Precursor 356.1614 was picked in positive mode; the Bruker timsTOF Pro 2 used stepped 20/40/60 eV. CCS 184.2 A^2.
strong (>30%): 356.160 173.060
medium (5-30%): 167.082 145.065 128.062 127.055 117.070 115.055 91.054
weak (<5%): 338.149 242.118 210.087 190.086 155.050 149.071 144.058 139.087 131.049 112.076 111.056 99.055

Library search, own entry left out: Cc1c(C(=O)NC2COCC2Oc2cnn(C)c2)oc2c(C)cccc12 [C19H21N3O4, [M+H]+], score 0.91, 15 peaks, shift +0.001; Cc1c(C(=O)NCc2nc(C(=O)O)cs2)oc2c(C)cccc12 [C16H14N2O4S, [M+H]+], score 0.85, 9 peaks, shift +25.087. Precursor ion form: [M+H]+. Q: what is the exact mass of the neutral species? 355.1532. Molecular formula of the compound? C19H21N3O4. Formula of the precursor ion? C19H22N3O4+. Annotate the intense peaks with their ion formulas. 173.060 C11H9O2+; 167.082 C8H11N2O2+; 127.055 C10H7+; 117.070 C9H9+; 115.055 C9H7+. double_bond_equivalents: 11. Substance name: 3-ethyl-N-[(3S,4S)-4-[(1-methyl-1H-pyrazol-4-yl)oxy]oxolan-3-yl]-1-benzofuran-2-carboxamide. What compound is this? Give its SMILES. CCc1c(C(=O)NC2COCC2Oc2cnn(C)c2)oc2ccccc12.
